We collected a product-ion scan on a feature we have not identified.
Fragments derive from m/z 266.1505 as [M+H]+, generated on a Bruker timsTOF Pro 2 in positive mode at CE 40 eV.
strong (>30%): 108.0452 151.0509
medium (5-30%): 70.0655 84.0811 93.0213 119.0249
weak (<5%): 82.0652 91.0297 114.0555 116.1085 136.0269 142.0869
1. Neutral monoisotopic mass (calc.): 265.1426
2. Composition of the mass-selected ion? C13H20N3O3+
3. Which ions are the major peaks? 151.0509 C7H7N2O2+, 119.0249 C6H3N2O+, 114.0555 C5H8NO2+, 108.0452 C6H6NO+, 93.0213 C5H3NO+, 91.0297 C5H3N2+, 84.0811 C5H10N+, 70.0655 C4H8N+
4. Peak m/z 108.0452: C6H6NO+
5. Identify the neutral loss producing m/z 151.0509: C6H13NO
6. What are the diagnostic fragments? 84.0811 = tetrahydropyridinium (piperidine type)
7. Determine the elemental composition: C13H19N3O3
8. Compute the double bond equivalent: 6
9. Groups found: methoxy, urea, pyridine, piperidine
10. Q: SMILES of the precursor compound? COc1cccc(NC(=O)N2CCC(OC)CC2)n1
